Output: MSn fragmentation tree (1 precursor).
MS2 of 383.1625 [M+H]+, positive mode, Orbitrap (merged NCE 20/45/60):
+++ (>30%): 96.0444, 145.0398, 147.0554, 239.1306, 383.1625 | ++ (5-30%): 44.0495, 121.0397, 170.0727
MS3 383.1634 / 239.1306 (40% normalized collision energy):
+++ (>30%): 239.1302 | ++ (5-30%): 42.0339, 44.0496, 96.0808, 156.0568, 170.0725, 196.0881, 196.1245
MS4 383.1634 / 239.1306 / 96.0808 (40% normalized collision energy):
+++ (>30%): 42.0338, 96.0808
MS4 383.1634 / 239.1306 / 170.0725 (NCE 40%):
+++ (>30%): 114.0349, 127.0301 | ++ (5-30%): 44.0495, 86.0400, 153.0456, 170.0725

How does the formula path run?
C19H20FN6O2+, minus C8H4N2O gives C11H16FN4O+, minus C5H6FN3O gives C6H10N+
C19H20FN6O2+, minus C8H4N2O gives C11H16FN4O+, minus C4H7N gives C7H9FN3O+
Formula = C19H19FN6O2
Smiles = Cc1nc(N2CC3CN(c4cc(=O)n5ccccc5n4)CC3C2)[nH]c(=O)c1F
